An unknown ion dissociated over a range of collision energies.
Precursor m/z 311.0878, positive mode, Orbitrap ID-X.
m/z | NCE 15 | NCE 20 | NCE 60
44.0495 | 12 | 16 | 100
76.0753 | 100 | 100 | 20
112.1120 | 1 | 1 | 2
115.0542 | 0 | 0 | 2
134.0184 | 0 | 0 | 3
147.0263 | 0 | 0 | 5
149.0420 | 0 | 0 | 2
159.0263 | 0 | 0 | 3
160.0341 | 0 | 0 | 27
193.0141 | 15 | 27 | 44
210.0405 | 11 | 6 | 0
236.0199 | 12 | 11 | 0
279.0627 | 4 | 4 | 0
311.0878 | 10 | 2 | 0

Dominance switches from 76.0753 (C3H10NO+) to 44.0495 (C2H6N+) across the collision energy range.
{"adduct": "[M+H]+", "fragments": "236.0199 C11H10NOS2+, 210.0405 C10H12NS2+, 193.0141 C10H9S2+, 76.0753 C3H10NO+, 44.0495 C2H6N+", "formula": "C14H18N2O2S2", "smiles": "COCCNC(=O)NCCc1ccc(-c2cccs2)s1", "name": "1-(2-{[2,2'-bithiophene]-5-yl}ethyl)-3-(2-methoxyethyl)urea"}
